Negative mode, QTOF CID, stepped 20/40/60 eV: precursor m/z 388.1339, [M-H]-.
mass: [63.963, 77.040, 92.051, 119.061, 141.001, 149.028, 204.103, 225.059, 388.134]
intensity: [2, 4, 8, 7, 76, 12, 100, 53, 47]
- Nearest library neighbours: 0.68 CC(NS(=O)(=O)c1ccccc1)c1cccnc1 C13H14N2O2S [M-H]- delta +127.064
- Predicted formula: C19H23N3O4S
- Product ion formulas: 225.059 C11H13O3S-; 149.028 C5H9O3S-; 141.001 C6H5O2S-
- Which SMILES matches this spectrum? O=C(NC1CCCc2cn[nH]c21)C1(S(=O)(=O)c2ccccc2)CCOCC1
